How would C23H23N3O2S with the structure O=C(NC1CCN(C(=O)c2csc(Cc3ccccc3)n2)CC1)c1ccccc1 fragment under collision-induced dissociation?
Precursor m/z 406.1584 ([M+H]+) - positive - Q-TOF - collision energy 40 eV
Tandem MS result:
* 202.0326 -> 100
* 105.0341 -> 70
* 77.0388 -> 13
* 84.0811 -> 6
* 204.0305 -> 6
* 134.0192 -> 5
* 231.0595 -> 4
* 285.1058 -> 3
* 220.0438 -> 3
Ion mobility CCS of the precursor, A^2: 194.2
